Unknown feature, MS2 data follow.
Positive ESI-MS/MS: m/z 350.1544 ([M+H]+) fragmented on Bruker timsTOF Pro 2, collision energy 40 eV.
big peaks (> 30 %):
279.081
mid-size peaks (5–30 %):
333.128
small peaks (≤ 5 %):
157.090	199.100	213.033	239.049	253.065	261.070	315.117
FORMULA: C17H23N3O3S
SMILES: NC(=O)c1cc(S(N)(=O)=O)ccc1N1CCCC2(CC=CCC2)C1
